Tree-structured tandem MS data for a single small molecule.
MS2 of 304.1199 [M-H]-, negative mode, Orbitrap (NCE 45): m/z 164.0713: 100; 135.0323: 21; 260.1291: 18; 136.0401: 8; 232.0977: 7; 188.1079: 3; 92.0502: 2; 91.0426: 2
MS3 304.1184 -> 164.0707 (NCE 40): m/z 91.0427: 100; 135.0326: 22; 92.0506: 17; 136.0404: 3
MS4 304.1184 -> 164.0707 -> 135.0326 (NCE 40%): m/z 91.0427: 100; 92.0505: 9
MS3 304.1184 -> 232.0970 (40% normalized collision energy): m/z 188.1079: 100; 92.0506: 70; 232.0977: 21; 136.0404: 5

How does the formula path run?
C16H18NO5- -(C7H8O3)-> C9H10NO2- -(C2H5)-> C7H5NO2-
C16H18NO5- -(C3H4O2)-> C13H14NO3-
Q: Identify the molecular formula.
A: C16H19NO5
Q: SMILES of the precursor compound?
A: CCOC(=O)c1ccc(NC(=O)C2CCC(C(=O)O)C2)cc1
